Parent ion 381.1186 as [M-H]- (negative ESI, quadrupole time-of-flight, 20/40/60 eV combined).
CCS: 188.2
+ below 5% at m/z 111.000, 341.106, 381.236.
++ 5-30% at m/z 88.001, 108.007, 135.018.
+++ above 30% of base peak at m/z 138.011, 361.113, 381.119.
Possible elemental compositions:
C12H23FN6O3S2 (+0.4 ppm), C10H23ClF3N6O2P (-0.5 ppm), C17H17F3N4O3 (+1.6 ppm), C10H25F2N4O5PS (+1.9 ppm), C14H19ClN8O3 (-2.6 ppm); 136 CHNOPSFCl formulas within 10 ppm
Which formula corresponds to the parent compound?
C17H17F3N4O3
In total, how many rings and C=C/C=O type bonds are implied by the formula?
10
Proposed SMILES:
Cc1ccc(NC(=O)c2[nH]ncc2C(F)(F)F)cc1C(=O)N1CCOCC1
